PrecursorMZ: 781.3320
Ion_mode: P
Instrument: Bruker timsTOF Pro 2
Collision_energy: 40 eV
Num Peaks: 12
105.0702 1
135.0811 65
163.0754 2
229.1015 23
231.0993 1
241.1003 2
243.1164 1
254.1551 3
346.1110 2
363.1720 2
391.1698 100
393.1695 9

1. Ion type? [2M+H]+
2. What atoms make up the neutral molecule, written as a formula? C20H26N2O4S
3. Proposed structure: COc1ccc(C)cc1CC(=O)Nc1cc(S(=O)(=O)N(C)C)cc(C)c1C
